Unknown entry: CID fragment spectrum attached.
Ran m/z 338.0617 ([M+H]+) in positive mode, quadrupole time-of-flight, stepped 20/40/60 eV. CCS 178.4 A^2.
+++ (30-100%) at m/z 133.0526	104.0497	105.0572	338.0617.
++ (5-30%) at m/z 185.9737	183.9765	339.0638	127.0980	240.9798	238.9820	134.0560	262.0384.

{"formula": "C13H16BrN5O", "smiles": "CC(C)(C)c1nnnn1CC(=O)Nc1ccc(Br)cc1", "name": "N-(4-bromophenyl)-2-(5-tert-butyl-1H-1,2,3,4-tetrazol-1-yl)acetamide"}
